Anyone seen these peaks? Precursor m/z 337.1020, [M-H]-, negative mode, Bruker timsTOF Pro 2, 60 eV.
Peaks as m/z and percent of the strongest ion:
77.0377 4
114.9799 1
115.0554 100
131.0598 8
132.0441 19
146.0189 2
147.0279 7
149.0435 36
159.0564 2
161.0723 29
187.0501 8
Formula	C19H18N2O2S
Smiles	O=C1NCCc2ccc(NC(=O)C3SCCc4ccccc43)cc21
Name	N-(1-oxo-1,2,3,4-tetrahydroisoquinolin-7-yl)-3,4-dihydro-1H-2-benzothiopyran-1-carboxamide
